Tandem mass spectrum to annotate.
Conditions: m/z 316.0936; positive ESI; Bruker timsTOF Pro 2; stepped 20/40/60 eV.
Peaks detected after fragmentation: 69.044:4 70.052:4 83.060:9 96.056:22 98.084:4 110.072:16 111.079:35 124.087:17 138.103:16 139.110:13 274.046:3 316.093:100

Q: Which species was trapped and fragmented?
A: [M+H]+
Q: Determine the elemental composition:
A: C13H15F2N3O2S
Q: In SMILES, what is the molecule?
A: CC(C)c1nn(C)cc1NS(=O)(=O)c1ccc(F)cc1F
